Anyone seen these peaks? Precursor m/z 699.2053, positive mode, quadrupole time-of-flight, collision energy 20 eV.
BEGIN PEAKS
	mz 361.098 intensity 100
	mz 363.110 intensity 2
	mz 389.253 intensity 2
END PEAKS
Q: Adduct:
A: [2M+Na]+
Q: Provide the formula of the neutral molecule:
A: C16H16F2N2O4
